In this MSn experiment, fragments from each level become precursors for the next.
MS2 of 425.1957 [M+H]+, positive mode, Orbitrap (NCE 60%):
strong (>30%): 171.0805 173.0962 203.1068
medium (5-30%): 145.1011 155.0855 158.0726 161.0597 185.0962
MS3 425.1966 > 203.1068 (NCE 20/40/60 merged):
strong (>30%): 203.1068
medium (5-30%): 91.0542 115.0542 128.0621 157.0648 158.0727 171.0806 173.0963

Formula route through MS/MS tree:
C25H29O6+ -(C12H14O4)-> C13H15O2+
Question: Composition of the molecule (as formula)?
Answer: C25H28O6
Question: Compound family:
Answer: Stilbenes
Question: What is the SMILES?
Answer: COc1c(CC(=O)c2cc3c(cc2O)OC(C)(C)C(O)C3)ccc2c1C=CC(C)(C)O2
Question: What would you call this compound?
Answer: Dihydromunduletone
